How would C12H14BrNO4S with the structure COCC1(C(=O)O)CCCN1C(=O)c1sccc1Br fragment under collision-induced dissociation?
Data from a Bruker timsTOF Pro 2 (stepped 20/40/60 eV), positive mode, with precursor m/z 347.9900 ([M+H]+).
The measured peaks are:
188.9007 | 100
315.9638 | 26
114.0919 | 23
301.9845 | 12
81.9877 | 8
223.0666 | 7
160.9060 | 6
82.0655 | 4
109.9830 | 3
347.9903 | 3
CCS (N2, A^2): 224.3
